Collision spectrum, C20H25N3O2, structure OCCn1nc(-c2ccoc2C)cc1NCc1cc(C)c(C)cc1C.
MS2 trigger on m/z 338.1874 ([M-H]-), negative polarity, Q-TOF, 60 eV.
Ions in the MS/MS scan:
106.0295:4 106.0420:13 119.0610:5 120.0433:13 132.0449:18 133.0400:4 133.0636:7 133.0768:9 134.0485:5 134.0718:31 146.0360:22 147.0543:4 160.0510:5 161.0594:100 174.0658:4 176.0830:7
Ion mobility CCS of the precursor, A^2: 193.6
